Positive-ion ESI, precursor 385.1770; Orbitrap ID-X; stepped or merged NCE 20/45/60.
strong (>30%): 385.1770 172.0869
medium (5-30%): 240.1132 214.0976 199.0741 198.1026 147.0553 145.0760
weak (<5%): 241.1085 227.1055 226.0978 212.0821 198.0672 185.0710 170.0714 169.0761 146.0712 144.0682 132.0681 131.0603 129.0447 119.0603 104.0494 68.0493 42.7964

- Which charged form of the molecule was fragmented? [M+H]+
- Neutral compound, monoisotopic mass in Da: 384.1699
- What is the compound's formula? C22H20N6O
- Connectivity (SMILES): O=c1cc(N2CCN(c3cnc4ccccc4n3)CC2)c(-c2ccccc2)n[nH]1
